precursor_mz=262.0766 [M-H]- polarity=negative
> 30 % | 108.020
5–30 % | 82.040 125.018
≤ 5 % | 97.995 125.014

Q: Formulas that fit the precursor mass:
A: C10H15ClFN3O2 (+0.7 ppm), C11H13N5OS (-0.8 ppm), C13H14ClN3O (+5.1 ppm), C16H10FN3 (-7.6 ppm), C11H10FN5O2 (+7.7 ppm); 21 CHNOPSFCl formulas within 10 ppm
Q: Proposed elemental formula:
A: C11H13N5OS
Q: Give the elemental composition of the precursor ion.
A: C11H12N5OS-
Q: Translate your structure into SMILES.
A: O=C(Nc1cc[nH]n1)Nc1nc(C2CCC2)cs1
Q: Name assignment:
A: 1-(4-cyclobutyl-1,3-thiazol-2-yl)-3-(1H-pyrazol-3-yl)urea
Q: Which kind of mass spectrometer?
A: Bruker timsTOF Pro 2
Q: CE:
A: 60 eV
Q: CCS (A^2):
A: 244.7
